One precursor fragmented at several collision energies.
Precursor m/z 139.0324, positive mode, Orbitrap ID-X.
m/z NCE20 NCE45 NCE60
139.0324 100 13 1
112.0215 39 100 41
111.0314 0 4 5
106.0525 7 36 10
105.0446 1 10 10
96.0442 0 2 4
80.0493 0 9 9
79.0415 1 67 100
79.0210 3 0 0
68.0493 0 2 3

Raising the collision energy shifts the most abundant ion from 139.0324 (C6H7N2S+) to 79.0415 (C5H5N+).
1. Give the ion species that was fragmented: [M+H]+
2. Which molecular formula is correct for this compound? C6H6N2S
3. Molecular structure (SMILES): NC(=S)c1ccncc1
4. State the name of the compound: Thioisonicotinamide
